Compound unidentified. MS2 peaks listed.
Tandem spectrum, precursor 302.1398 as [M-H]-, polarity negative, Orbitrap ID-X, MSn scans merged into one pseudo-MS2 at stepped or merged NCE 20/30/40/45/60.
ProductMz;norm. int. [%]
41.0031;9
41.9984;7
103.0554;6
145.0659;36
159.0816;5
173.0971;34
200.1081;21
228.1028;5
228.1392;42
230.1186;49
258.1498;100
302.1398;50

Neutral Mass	303.1471
Precursor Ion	C17H20NO4-
Fragments	258.1498 C16H20NO2-; 230.1186 C14H16NO2-; 228.1392 C15H18NO-; 200.1081 C13H14NO-; 145.0659 C10H9O-; 103.0554 C8H7-; 41.9984 CNO-; 41.0031 C2HO-
Neutral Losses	CO2 (carbon dioxide) to 258.1498
Diagnostic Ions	41.9984 = cyanate
Formula	C17H21NO4
Rdbe	8
Groups	carboxylic acid; amide; benzene ring
Smiles	O=C(O)C1(NC(=O)c2ccc(C3CCC3)cc2)CCOCC1
